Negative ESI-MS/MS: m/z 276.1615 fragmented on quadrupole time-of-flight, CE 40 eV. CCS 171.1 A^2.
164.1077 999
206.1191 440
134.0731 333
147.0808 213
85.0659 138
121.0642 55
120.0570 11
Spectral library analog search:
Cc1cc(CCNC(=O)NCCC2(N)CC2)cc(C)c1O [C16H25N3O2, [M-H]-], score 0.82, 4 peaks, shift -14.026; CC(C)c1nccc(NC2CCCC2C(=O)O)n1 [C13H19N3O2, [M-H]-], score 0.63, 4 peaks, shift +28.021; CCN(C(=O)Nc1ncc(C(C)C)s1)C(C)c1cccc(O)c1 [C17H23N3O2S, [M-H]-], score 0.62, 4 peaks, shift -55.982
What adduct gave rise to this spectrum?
[M-H]-
Possible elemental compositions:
C13H24FNO4 (-0.6 ppm), C16H23NO3 (+3.5 ppm), C11H24ClN5O (+6.6 ppm), C9H20FN7O2 (+9.1 ppm), C11H21F2N5O (-9.5 ppm); 10 CHNOPSFCl formulas within 10 ppm
What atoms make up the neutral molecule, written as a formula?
C16H23NO3
Can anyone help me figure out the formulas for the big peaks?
206.1191 C12H16NO2-, 164.1077 C10H14NO-, 147.0808 C10H11O-, 134.0731 C9H10O-, 85.0659 C5H9O-
Structural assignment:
C(=O)(CC1(O)CCC1)NCCc1cc(C)c(O)c(C)c1
Compound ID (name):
N-[2-(4-hydroxy-3,5-dimethylphenyl)ethyl]-2-(1-hydroxycyclobutyl)acetamide
